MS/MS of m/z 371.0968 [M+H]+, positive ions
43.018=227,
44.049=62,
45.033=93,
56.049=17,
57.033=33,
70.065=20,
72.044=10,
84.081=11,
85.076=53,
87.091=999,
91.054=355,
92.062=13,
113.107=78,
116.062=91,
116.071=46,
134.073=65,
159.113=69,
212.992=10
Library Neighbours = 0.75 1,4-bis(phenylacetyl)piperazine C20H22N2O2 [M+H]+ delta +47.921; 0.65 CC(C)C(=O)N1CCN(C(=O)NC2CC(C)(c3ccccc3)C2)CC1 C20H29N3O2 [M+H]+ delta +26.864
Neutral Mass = 370.0892
Formula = C16H23BrN2O3
Fragments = 159.113 C7H15N2O2+, 134.073 C9H10O+, 116.062 C9H8+, 113.107 C6H13N2+, 87.091 C4H11N2+, 45.033 C2H5O+, 44.049 C2H6N+, 43.018 C2H3O+
Smiles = CC(O)C(=O)N1CCN(C(C)(CO)c2ccc(Br)cc2)CC1
Instrument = Orbitrap ID-X
Collision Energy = NCE 60
